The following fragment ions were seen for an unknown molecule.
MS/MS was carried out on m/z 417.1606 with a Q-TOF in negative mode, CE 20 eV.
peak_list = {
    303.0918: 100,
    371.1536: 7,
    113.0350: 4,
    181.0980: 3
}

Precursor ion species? [M+HCOO]-. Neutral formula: C19H24N4O2S. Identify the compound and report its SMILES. C=C(C)CCN(CC(=O)NC)C(=O)c1cccc(-n2ccnc2SC)c1.
